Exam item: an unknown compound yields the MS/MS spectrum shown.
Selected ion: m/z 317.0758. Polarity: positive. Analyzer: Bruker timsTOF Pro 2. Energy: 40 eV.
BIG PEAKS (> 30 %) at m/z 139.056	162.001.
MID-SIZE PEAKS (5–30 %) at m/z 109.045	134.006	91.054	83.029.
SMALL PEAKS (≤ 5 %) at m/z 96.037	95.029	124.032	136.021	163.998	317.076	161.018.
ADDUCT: [M+H]+
FORMULA: C16H13FN2O2S
SMILES: COc1cc(F)cc(CNC(=O)c2ccc3ncsc3c2)c1
